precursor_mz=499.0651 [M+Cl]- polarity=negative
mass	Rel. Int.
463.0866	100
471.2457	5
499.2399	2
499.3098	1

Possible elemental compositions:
C21H20O12 (+0.5 ppm), C17H21N8O2PS2 (-2.1 ppm), C28H14F2N2O3 (-3.3 ppm), C19H25FO8S2 (-3.9 ppm); 208 CHNOPSFCl formulas within 5 ppm
Which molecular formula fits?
C21H20O12
Molecule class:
Flavonoid glycosides
From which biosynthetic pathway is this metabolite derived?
Shikimates and Phenylpropanoids / Flavonoids
Q: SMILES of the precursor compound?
O=c1c(OC2OC(CO)C(O)C(O)C2O)c(-c2ccc(O)c(O)c2)oc2cc(O)cc(O)c12
Organism(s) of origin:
Hypericum perforatum, Malus pumila, Malus domestica and 1007 more
MS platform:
Orbitrap ID-X
Energy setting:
NCE 15
